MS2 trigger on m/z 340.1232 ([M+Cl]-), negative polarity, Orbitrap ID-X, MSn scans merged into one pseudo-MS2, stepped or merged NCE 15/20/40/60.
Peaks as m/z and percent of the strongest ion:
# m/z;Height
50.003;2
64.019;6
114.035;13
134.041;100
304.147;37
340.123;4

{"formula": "C16H20FN3O2", "rdbe": "8", "groups": "amide, tertiary amine, benzene ring, indole, morpholine, aryl fluoride", "smiles": "O=C(NCCCN1CCOCC1)c1cc2cc(F)ccc2[nH]1"}
